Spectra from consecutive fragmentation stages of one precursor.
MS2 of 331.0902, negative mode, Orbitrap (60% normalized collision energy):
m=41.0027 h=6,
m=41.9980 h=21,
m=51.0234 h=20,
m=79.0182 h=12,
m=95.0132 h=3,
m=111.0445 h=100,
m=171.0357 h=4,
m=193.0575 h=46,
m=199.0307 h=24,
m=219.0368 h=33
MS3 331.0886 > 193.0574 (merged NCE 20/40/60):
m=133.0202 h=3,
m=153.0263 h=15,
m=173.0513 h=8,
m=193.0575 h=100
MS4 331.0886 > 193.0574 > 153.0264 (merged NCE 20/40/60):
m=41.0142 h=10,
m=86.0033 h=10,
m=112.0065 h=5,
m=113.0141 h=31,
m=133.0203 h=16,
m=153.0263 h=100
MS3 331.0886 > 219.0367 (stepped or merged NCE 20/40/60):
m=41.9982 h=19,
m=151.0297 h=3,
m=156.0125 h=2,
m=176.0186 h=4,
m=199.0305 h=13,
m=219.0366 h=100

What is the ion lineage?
C17H13F2N2O3- -(C7H6O3)-> C10H7F2N2- -(C3H4)-> C7H3F2N2-
C17H13F2N2O3- -(C3H9FO3)-> C14H4FN2-
Note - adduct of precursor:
[M-H]-
Identify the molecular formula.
C17H14F2N2O3
What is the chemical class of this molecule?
Quinolines and derivatives / Haloquinolines
What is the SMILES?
Fc1cc(F)c2nc(C)cc(NC(=O)c3ccc(COC)o3)c2c1
